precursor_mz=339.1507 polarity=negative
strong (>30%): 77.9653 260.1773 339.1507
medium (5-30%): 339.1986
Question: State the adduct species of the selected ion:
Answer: [M-H]-
Question: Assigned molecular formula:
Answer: C15H24N4O3S
Question: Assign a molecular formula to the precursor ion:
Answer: C15H23N4O3S-
Question: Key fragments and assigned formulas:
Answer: 260.1773 C15H22N3O-, 77.9653 NO2S-
Question: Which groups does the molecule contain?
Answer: amide, tertiary amine, sulfonamide, benzene ring
Question: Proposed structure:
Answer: Cc1cc(C)cc(NC(=O)CN2CCCN(S(N)(=O)=O)CC2)c1
Question: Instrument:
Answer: Bruker timsTOF Pro 2
Question: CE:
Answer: 20 eV
Question: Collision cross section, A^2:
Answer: 192.3
